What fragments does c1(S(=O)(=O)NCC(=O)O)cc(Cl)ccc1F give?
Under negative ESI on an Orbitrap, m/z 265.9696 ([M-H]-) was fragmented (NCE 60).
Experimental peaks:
Dominant (> 30 %)	128.991 [C6H3ClF-]
Intermediate (5–30 %)	77.965 [NO2S-]	126.995
Minor (≤ 5 %)	64.970 [HO2S-]	187.957 [C6H3ClNO2S-]
